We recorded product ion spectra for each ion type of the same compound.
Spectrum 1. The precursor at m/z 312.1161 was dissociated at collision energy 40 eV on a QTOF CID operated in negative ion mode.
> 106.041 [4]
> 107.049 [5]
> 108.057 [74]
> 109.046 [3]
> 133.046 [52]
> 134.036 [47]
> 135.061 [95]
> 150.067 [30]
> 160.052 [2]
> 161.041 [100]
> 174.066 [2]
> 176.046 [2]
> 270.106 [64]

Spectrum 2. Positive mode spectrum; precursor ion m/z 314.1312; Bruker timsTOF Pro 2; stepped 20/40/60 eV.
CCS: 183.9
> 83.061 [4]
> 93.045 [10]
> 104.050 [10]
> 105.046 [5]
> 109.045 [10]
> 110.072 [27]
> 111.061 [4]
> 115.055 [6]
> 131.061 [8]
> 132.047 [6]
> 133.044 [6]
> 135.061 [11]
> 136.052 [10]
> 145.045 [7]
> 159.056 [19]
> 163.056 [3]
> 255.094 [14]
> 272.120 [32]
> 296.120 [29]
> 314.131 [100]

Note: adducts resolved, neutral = 313.1234 from 312.1161 as [M-H]-, 313.1239 from 314.1312 as [M+H]+.
{"formula": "C17H16FN3O2", "fragments": "from the [M-H]- precursor, 270.106 C15H13FN3O-, 161.041 C10H6FO-, 135.061 C9H8F-, 133.046 C9H6F-, 108.057 C5H6N3-", "smiles": "CC(=O)Nc1ccc(NC(=O)C2CC2c2ccc(F)cc2)nc1"}
